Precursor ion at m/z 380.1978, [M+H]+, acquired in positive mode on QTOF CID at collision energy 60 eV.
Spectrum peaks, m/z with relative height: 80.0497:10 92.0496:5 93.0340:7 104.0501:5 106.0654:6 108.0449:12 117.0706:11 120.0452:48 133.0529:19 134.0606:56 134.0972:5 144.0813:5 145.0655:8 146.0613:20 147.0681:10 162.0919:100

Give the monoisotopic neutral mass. 379.1896. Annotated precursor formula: C22H26N3O3+. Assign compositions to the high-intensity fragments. 162.0919 C10H12NO+; 147.0681 C9H9NO+; 146.0613 C9H8NO+; 134.0606 C8H8NO+; 133.0529 C8H7NO+; 120.0452 C7H6NO+; 117.0706 C9H9+; 108.0449 C6H6NO+. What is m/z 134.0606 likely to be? C8H8NO+. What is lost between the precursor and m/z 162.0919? C12H14N2O2. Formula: C22H25N3O3. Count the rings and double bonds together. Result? 12. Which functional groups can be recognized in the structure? amide, aniline nitrogen, benzene ring. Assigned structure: CC1COc2ccccc2N1CC(=O)NCc1cccc(C(=O)NC2CC2)c1.
